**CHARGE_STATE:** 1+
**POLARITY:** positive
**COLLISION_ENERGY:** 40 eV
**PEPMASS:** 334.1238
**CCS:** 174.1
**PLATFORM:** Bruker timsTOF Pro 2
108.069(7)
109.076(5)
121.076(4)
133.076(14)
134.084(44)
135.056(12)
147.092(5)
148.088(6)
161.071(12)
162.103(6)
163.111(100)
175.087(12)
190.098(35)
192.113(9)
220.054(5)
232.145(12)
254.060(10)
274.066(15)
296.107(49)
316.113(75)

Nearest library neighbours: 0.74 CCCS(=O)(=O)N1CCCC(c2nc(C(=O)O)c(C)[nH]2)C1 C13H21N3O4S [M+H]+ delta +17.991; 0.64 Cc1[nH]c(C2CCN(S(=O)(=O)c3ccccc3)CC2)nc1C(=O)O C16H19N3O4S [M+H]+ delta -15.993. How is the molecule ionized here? [M+H]+. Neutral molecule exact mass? 333.1159. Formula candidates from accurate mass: C10H21F2N3O5S (-1.4 ppm), C13H20FN3O4S (+2.0 ppm), C15H22Cl2FN3 (-2.9 ppm), C13H23N3O3S2 (-4.7 ppm), C13H20F5NOS (-6.2 ppm); 64 CHNOPSFCl formulas within 10 ppm. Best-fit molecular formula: C13H20FN3O4S. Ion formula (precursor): C13H21FN3O4S+. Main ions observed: 316.113 C13H19FN3O3S+; 296.107 C13H18N3O3S+; 274.066 C10H13FN3O3S+; 190.098 C10H12N3O+; 134.084 C8H10N2+. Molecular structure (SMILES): Cc1nc(C2CCCN(S(=O)(=O)CCCF)C2)[nH]c1C(=O)O.
